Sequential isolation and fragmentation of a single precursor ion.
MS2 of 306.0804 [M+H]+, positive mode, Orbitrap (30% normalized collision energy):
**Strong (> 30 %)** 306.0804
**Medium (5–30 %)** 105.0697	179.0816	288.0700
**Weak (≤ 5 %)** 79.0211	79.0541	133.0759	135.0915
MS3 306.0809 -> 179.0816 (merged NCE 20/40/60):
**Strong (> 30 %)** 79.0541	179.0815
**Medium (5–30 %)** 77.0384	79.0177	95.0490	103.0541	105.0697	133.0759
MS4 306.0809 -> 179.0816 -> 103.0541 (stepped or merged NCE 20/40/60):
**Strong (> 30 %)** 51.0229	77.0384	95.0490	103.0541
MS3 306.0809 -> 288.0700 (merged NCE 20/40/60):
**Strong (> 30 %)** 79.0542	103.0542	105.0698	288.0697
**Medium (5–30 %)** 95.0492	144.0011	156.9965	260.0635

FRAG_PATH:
C15H14ClFN3O+ -(H2O)-> C15H12ClFN3+
Formula	C15H13ClFN3O
Smiles	O=C(Nc1ccc(Cl)c(F)c1)c1cc2c(nn1)CCCC2
